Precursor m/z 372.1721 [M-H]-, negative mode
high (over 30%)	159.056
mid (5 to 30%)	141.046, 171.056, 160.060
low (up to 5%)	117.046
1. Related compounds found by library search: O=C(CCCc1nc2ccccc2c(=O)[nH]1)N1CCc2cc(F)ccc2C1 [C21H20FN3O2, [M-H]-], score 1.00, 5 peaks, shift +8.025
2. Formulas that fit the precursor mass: C23H23N3O2 (+0.9 ppm), C14H32ClN3O4S (-2.2 ppm), C13H29F2N5OS2 (+3.3 ppm), C14H29ClFN3O5 (+3.8 ppm); 69 CHNOPSFCl formulas within 10 ppm
3. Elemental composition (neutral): C23H23N3O2
4. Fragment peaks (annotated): 171.056 C10H7N2O-; 159.056 C9H7N2O-; 141.046 C9H5N2-
5. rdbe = 14
6. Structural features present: amide, benzene ring, pyrimidine
7. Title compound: 2-(4-{2',3'-dihydro-1'H-spiro[cyclopropane-1,4'-isoquinolin]-2'-yl}-4-oxobutyl)-3,4-dihydroquinazolin-4-one
8. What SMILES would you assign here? C1c2ccccc2C2(CC2)CN1C(=O)CCCc1nc2ccccc2c(=O)[nH]1
9. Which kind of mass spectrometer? Bruker timsTOF Pro 2
10. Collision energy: 60 eV
11. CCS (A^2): 192.4
